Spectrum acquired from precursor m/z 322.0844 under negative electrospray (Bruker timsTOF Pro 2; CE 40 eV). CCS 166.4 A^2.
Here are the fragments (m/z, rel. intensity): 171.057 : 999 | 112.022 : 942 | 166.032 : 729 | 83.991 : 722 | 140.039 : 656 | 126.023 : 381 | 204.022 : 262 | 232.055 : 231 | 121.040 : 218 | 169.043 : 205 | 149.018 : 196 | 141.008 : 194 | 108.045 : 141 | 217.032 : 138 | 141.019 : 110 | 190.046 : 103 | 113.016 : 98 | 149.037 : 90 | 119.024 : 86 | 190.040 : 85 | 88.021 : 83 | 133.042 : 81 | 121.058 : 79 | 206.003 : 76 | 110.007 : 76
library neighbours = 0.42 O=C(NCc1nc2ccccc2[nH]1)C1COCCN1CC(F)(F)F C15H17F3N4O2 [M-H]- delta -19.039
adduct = [M-H]-
candidate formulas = C12H16F3N3O2S (+0.4 ppm), C11H15F2N3O6 (-3.8 ppm), C12H22ClN3OS2 (+7.4 ppm); 64 CHNOPSFCl formulas within 10 ppm
formula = C12H16F3N3O2S
fragments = 169.043 C7H6FN2O2-; 166.032 C8H8NOS-; 121.040 C6H5N2O-; 112.022 C5H6NS-; 83.991 C3H2NS-
smiles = CC(NC(=O)C1COCCN1CC(F)(F)F)c1nccs1
